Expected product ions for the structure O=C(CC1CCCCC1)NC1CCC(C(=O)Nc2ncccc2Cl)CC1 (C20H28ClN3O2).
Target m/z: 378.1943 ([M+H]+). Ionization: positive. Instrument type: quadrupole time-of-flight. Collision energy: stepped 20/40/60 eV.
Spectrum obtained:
mz_array = [81.0703,83.0860,97.1016,98.0978,126.0918,129.0217,142.1233,222.1854,236.0953,237.0833,250.1805,360.1840,378.1947];
intensity_array = [5,3,4,3,100,74,4,7,13,7,18,4,20];
annotation = ["C6H9+","C6H11+","C7H13+","C6H12N+","C7H12NO+","C5H6ClN2+","C8H16NO+","C14H24NO+","C12H15ClN3+","","C15H24NO2+","C20H27ClN3O+","C20H29ClN3O2+"]
CCS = 192.5
